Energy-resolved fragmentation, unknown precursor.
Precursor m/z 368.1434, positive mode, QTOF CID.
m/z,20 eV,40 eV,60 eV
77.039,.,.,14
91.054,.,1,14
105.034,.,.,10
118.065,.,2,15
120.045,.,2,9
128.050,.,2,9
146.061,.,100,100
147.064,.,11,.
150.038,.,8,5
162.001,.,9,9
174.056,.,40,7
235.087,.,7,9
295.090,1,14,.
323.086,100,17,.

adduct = [M+H]+
fragments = 323.086 C18H15N2O2S+; 295.090 C17H15N2OS+; 91.054 C7H7+; 77.039 C6H5+
formula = C20H21N3O2S
smiles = c1cc(C)ccc1-n1c(SC(C)C(=O)N(C)C)nc2ccccc2c1=O
name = N,N-dimethyl-2-{[3-(4-methylphenyl)-4-oxo-3,4-dihydroquinazolin-2-yl]sulfanyl}propanamide
